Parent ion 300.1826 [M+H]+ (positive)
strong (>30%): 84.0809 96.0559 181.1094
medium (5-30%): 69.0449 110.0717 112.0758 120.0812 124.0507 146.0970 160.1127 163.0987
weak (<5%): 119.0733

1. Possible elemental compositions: C16H21N5O (+2.4 ppm), C15H25NO5 (+6.9 ppm), C13H25N5OS (-8.9 ppm); 16 CHNOPSFCl formulas within 10 ppm
2. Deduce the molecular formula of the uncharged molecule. C16H21N5O
3. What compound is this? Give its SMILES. CC(CNC(=O)C(C)n1cncn1)N1CCc2ccccc21
4. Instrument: Bruker timsTOF Pro 2
5. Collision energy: 40 eV
6. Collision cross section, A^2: 170.7
